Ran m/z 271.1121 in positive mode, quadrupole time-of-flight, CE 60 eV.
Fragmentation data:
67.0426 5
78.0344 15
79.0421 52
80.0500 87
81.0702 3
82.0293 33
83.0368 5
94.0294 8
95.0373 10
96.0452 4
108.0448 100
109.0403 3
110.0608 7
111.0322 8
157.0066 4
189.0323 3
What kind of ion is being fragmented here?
[M+H]+
Which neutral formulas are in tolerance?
C9H19FN2O4S (-0.5 ppm), C12H18N2O3S (+3.7 ppm), C11H20ClFO4 (+5.2 ppm), C10H15FN6S (-5.4 ppm); 27 CHNOPSFCl formulas within 10 ppm
Give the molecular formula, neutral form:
C12H18N2O3S
Ion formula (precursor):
C12H19N2O3S+
Anyone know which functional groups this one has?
methoxy, sulfonamide, pyridine, pyrrolidine
Give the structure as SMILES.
COc1ccncc1S(=O)(=O)N1CCCC1(C)C
Name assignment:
3-[(2,2-dimethylpyrrolidin-1-yl)sulfonyl]-4-methoxypyridine
